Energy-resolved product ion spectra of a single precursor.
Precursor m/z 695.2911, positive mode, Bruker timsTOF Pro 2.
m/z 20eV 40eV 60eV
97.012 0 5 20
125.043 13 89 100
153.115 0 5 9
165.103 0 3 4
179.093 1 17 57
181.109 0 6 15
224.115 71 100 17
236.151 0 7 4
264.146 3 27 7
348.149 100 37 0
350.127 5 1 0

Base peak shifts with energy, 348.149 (C16H22N5O2S+) first, then 125.043 (C7H9S+) at the top of the ramp.
Adduct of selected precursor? [2M+H]+
What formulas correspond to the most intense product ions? 348.149 C16H22N5O2S+; 264.146 C12H18N5O2+; 224.115 C9H14N5O2+; 181.109 C8H13N4O+; 179.093 C8H11N4O+; 125.043 C7H9S+; 97.012 C5H5S+
Molecular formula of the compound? C16H21N5O2S
Assigned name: 4-(1-methyl-1H-pyrazol-4-yl)-3-oxo-N-[1-(thiophen-2-yl)propyl]piperazine-1-carboxamide
SMILES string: CCC(NC(=O)N1CCN(c2cnn(C)c2)C(=O)C1)c1cccs1
